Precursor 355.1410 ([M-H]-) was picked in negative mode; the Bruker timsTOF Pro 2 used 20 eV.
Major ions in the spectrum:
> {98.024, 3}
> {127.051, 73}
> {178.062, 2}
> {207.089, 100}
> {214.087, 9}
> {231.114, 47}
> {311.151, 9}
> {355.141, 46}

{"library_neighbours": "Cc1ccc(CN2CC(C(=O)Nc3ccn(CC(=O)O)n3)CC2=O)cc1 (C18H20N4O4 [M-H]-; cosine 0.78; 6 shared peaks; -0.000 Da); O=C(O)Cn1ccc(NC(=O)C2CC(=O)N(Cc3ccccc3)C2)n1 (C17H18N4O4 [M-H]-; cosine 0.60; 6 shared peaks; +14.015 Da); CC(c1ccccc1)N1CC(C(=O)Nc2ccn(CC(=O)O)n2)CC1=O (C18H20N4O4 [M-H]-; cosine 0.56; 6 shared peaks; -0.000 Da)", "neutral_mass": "356.1485", "candidate_formulas": "C18H20N4O4 (-0.5 ppm), C16H25N2O5P (-5.1 ppm), C14H30ClN2O2PS (+8.0 ppm), C10H22ClF5N6 (-8.9 ppm); 70 CHNOPSFCl formulas within 10 ppm", "formula": "C18H20N4O4", "fragments": "311.151 C17H19N4O2-, 231.114 C13H15N2O2-, 214.087 C13H12NO2-, 207.089 C9H11N4O2-, 127.051 C5H7N2O2-", "groups": "carboxylic acid, amide, lactam, benzene ring, pyrazole", "smiles": "O=C(O)Cn1ccc(NC(=O)C2CC(=O)N(CCc3ccccc3)C2)n1"}
